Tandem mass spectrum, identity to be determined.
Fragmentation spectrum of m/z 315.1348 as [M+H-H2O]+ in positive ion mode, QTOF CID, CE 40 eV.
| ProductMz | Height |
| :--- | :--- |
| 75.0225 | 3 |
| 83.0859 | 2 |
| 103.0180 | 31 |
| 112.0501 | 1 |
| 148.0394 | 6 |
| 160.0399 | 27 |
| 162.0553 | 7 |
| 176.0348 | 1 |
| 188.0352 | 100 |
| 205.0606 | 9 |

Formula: C17H20N2O5
Name: 2-ethyl-2-{[(2-methyl-1,3-dioxo-2,3-dihydro-1H-isoindol-5-yl)formamido]methyl}butanoic acid
Smiles: CCC(CC)(CNC(=O)c1ccc2c(c1)C(=O)N(C)C2=O)C(=O)O
